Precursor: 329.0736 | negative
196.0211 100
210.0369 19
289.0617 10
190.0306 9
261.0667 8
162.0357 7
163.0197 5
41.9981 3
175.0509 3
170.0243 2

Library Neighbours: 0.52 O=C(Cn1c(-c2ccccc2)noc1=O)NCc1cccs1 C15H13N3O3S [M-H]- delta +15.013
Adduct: [M-H]-
Neutral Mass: 330.0816
Candidate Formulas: C9H16F2N4O5S (-0.2 ppm), C12H21ClF2N2S2 (+1.8 ppm), C17H12F2N2O3 (-2.2 ppm), C10H12F2N8OS (-4.3 ppm), C23H10N2O (+4.7 ppm); 46 CHNOPSFCl formulas within 5 ppm
Formula: C17H12F2N2O3
Fragments: 289.0617 C17H9N2O3-, 261.0667 C16H9N2O2-, 210.0369 C10H6F2NO2-, 196.0211 C9H4F2NO2-, 190.0306 C10H5FNO2-, 163.0197 C9H4FO2-, 162.0357 C9H5FNO-, 41.9981 CNO-
Smiles: O=C(CN1C(=O)c2ccccc2C(F)(F)C1=O)Nc1ccccc1
Instrument: Orbitrap ID-X
Collision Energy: NCE 30%
